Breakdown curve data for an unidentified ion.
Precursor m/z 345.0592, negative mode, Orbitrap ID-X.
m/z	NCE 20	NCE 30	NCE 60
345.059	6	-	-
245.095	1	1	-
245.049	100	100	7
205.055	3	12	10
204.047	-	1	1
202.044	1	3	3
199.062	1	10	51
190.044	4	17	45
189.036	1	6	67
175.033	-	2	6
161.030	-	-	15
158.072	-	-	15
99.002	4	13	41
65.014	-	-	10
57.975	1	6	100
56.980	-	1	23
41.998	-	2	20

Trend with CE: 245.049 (C11H9N4OS-) dominant early, 57.975 (CNS-) dominant late.
ADDUCT: [M-H]-
FRAGMENTS: 245.049 C11H9N4OS-; 205.055 C9H9N4S-; 190.044 C9H8N3S-; 158.072 C9H8N3-; 99.002 C3H3N2S-; 57.975 CNS-; 56.980 C2HS-; 41.998 CNO-
FORMULA: C14H14N6OS2
SMILES: Cc1ccc(-c2nnc(SCC(=O)Nc3nccs3)n2N)cc1
